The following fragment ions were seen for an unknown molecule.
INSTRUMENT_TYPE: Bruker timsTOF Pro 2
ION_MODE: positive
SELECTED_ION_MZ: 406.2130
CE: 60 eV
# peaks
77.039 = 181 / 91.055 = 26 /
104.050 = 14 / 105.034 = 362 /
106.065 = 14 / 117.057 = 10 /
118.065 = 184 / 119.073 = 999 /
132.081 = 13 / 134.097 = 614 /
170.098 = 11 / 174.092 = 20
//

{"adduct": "[M+H]+", "formula": "C24H27N3O3", "groups": "amide, lactam, benzene ring, piperazine", "smiles": "CCc1ccccc1N1CC(C(=O)N2CCN(C(=O)c3ccccc3)CC2)CC1=O"}
